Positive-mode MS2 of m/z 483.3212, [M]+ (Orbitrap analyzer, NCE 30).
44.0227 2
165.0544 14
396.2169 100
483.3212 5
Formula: C29H43N2O4+
Class: Anilides
Name: Otilonium
Smiles: CCCCCCCCOc1ccccc1C(=O)Nc1ccc(C(=O)OCC[N+](C)(CC)CC)cc1
